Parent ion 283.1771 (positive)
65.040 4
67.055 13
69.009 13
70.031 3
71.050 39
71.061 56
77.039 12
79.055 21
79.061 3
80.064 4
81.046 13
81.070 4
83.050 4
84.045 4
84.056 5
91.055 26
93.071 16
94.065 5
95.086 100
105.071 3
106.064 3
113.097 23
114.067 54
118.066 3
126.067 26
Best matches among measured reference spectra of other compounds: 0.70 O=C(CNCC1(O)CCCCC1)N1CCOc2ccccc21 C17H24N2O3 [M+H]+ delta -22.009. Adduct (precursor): [M+H]+. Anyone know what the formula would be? C13H22N4O3. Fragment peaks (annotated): 126.067 C5H8N3O+, 114.067 C4H8N3O+, 113.097 C7H13O+, 95.086 C7H11+, 93.071 C7H9+, 91.055 C7H7+, 79.055 C6H7+, 71.050 C4H7O+. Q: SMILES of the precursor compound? CCC1OCCCC1C(=O)NCc1nc(N(C)C)no1. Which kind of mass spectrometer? Bruker timsTOF Pro 2. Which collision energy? 60 eV. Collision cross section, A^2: 166.7.
